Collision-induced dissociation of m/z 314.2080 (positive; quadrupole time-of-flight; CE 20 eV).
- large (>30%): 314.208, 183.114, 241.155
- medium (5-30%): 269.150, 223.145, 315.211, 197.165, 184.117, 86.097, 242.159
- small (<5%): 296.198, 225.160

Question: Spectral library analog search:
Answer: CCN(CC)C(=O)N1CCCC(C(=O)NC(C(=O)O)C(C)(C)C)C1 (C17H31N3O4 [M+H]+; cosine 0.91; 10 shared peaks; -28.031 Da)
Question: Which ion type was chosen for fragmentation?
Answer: [M+H]+
Question: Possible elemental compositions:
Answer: C15H27N3O4 (+1.8 ppm), C16H23N7 (-2.5 ppm), C9H28N7O3P (+5.1 ppm), C16H28FN3S (+6.2 ppm); 15 CHNOPSFCl formulas within 10 ppm
Question: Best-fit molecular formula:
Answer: C15H27N3O4
Question: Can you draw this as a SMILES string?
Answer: C(=O)(N(C)C)N1CCCC(C(=O)NC(C(=O)O)C(C)(C)C)C1
